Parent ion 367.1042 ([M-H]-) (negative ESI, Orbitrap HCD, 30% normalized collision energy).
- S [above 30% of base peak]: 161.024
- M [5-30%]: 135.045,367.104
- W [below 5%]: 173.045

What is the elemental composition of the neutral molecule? C17H20O9. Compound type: Alcohols and polyols. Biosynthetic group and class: Shikimates and Phenylpropanoids / Phenylpropanoids (C6-C3). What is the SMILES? COC(=O)C1(O)CC(O)C(O)C(OC(=O)C=Cc2ccc(O)c(O)c2)C1.
